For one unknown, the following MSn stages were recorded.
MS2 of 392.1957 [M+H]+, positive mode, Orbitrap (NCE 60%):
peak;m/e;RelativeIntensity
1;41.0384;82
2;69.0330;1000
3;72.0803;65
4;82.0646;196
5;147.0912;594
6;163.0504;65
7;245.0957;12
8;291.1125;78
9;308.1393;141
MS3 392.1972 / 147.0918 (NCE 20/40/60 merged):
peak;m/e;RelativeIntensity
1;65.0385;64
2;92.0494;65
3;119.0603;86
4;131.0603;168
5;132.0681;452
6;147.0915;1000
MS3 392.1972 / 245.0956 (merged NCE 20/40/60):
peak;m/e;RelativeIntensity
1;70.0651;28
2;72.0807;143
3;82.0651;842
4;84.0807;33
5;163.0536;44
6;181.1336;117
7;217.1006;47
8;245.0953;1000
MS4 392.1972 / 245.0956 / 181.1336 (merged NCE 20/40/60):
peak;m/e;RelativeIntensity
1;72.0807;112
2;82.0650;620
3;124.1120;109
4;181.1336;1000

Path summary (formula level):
C23H26N3O3+, minus C14H15NO3 gives C9H11N2+
FORMULA	C23H25N3O3
SMILES	c1cc(C2C(CC)=Nc3ccccc3N=C2NC(=O)C2CC2)cc(OC)c1OC
